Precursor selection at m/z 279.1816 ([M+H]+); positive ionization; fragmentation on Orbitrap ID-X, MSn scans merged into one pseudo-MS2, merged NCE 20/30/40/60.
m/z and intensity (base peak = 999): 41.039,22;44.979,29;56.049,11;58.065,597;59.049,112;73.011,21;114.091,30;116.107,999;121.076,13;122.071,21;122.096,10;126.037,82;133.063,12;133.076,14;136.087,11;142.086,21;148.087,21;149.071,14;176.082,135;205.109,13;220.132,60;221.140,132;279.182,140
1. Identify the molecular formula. C14H22N4O2
2. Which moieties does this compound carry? alcohol, tertiary amine, pyrazole
3. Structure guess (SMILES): c1(-c2cc(CN(CC)C(C)CO)on2)cnn(C)c1C
